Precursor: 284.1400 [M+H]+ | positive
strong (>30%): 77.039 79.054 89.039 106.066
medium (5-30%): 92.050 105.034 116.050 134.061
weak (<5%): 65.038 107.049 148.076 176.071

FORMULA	C16H17N3O2
PRECURSOR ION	C16H18N3O2+
DIAGNOSTIC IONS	105.034 = benzoyl; 77.039 = phenyl
GROUPS	amide; benzene ring; pyridine
NAME	4-(acetamidomethyl)-N-(3-methylpyridin-2-yl)benzamide
SMILES	CC(=O)NCc1ccc(C(=O)Nc2ncccc2C)cc1
INSTRUMENT	Bruker timsTOF Pro 2
COLLISION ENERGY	60 eV
CCS	171.1
